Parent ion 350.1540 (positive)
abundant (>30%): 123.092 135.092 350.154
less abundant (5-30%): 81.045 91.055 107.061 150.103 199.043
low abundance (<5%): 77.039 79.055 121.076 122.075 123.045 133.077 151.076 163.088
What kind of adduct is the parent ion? [M+H]+
Neutral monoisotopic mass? 349.1460
Which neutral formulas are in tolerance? C17H21ClFN5 (-0.7 ppm), C17H23N3O3S (+2.0 ppm), C13H27F3NO2PS (+4.3 ppm), C10H17F6N7 (+5.0 ppm), C13H23N3O8 (-5.1 ppm); 61 CHNOPSFCl formulas within 10 ppm
Top-ranked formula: C17H23N3O3S
Label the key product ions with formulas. 199.043 C9H11O3S+, 135.092 C8H11N2+, 123.092 C7H11N2+, 107.061 C6H7N2+, 81.045 C4H5N2+
Which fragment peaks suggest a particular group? 77.039 = phenyl
Propose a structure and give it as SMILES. CCOc1ccc(S(=O)(=O)NCc2cnn3c2CCCC3)cc1C
Instrument: Bruker timsTOF Pro 2
CE: 20/40/60 eV combined
Collision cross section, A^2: 189.7
